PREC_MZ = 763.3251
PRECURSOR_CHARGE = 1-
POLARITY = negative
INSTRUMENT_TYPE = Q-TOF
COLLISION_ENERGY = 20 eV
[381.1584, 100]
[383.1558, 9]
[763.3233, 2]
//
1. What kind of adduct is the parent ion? [2M-H]-
2. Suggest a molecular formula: C19H27ClN2O4
3. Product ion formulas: 381.1584 C19H26ClN2O4-
